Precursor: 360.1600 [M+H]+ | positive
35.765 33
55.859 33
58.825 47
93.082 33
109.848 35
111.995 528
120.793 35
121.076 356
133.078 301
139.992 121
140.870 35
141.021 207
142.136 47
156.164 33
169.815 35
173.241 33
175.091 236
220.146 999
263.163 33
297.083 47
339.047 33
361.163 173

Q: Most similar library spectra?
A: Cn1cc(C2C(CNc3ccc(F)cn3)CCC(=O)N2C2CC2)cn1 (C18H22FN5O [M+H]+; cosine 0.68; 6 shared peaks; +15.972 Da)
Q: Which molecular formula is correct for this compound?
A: C18H22ClN5O
Q: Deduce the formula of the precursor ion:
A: C18H23ClN5O+
Q: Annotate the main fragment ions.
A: 121.076 C7H9N2+, 111.995 C5H3ClN+
Q: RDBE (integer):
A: 10
Q: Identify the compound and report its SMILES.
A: Cn1cc(C2C(CNc3ncccc3Cl)CCC(=O)N2C2CC2)cn1
Q: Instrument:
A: Bruker timsTOF Pro 2
Q: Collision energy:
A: 20/40/60 eV combined
Q: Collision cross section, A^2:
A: 183.4
